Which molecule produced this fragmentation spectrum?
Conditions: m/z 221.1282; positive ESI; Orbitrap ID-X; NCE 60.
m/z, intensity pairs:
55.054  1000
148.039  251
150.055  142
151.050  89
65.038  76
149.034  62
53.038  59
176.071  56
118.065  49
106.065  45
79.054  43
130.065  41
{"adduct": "[M+H]+", "formula": "C12H16N2O2", "smiles": "NC1CCN(c2ccc(C(=O)O)cc2)CC1"}
